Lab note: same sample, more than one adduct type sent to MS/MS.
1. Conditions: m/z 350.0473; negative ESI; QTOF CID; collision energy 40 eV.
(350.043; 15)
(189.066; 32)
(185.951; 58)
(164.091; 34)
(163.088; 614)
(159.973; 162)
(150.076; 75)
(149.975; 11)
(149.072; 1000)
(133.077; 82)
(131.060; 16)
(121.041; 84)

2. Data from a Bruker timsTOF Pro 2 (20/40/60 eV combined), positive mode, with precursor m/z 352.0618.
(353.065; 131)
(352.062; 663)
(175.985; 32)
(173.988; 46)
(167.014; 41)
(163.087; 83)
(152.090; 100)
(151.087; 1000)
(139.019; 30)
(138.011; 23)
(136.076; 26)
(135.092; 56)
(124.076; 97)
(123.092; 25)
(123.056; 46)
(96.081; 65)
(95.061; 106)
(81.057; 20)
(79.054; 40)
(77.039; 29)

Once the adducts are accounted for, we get 351.0546 from 350.0473 as [M-H]-, 351.0545 from 352.0618 as [M+H]+.
Question: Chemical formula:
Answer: C16H15Cl2N3O2
Question: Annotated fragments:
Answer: from the [M+H]+ precursor, 173.988 C7H6Cl2N+; 163.087 C9H11N2O+; 151.087 C8H11N2O+; 135.092 C8H11N2+; 95.061 C5H7N2+
Question: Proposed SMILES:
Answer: O=C(Cn1cnc2c(c1=O)CCCC2)Nc1ccc(Cl)c(Cl)c1
